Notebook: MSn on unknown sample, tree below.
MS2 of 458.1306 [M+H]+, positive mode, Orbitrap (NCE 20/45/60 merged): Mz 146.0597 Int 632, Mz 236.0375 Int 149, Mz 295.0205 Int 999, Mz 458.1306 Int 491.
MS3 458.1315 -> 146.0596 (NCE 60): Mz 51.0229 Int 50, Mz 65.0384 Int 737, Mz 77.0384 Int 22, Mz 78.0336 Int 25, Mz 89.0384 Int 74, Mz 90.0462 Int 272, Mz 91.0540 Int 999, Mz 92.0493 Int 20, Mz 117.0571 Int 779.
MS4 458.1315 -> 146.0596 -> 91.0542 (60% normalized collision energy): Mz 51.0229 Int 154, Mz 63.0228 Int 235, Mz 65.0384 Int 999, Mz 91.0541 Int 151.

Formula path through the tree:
C21H24N5O3S2+ -(C12H16N4O2S2)-> C9H8NO+ -(C2HNO)-> C7H7+
- Which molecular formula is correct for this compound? C21H23N5O3S2
- Annotated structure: O=S1(=O)CC2N=C(Nc3ccc(C(=O)N4CCN(c5ccccn5)CC4)cc3)SC2C1
